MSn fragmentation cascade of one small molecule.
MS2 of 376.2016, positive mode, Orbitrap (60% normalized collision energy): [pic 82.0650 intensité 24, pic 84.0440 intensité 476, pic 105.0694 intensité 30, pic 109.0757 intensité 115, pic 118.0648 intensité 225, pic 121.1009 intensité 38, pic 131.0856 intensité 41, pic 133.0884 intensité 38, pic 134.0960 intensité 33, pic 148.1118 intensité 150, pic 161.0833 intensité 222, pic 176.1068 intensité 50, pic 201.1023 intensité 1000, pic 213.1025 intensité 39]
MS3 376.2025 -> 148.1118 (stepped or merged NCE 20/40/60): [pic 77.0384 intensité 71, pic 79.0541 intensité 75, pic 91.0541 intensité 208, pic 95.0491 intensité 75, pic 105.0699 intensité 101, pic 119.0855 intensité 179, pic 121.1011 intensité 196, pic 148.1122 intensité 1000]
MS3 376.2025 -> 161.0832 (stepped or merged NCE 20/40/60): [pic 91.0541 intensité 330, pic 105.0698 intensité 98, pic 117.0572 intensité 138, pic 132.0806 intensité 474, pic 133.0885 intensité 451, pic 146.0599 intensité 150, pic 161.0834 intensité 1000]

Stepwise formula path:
C23H26N3O2+ -(C13H12N2O2)-> C10H14N+
C23H26N3O2+ -(C13H15N2O)-> C10H11NO+
Adduct	[M+H]+
Formula	C23H25N3O2
Smiles	Cc1ccc(-c2nc(C)cc(OCC(=O)Nc3c(C)cc(C)cc3C)n2)cc1
